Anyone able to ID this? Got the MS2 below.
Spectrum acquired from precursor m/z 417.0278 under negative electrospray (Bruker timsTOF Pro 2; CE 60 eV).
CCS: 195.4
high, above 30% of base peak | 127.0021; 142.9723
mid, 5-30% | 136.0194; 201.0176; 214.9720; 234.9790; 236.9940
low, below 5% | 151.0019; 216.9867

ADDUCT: [M-H]-
FORMULA: C20H13ClF2N2O2S
SMILES: NC(=O)c1cc(NC(=O)c2c(F)cccc2Sc2ccc(Cl)cc2)ccc1F
NAME: 5-{2-[(4-chlorophenyl)sulfanyl]-6-fluorobenzamido}-2-fluorobenzamide
